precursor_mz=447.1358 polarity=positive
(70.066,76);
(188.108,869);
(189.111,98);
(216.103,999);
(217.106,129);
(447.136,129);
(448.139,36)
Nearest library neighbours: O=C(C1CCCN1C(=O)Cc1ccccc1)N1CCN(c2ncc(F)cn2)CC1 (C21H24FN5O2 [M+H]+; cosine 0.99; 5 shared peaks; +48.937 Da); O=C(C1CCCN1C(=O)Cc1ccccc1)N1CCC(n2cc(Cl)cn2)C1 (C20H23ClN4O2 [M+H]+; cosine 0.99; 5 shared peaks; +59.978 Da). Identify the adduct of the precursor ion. [M+H]+. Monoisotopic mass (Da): 446.1276. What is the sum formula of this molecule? C22H24Cl2N4O2. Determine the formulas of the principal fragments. 216.103 C13H14NO2+, 188.108 C12H14NO+, 70.066 C4H8N+. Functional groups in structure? amide, benzene ring, pyridine, piperazine, pyrrolidine, aryl chloride. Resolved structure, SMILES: O=C(C1CCCN1C(=O)Cc1ccccc1)N1CCN(c2ncc(Cl)cc2Cl)CC1. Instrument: Bruker timsTOF Pro 2. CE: 20 eV. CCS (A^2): 191.9.
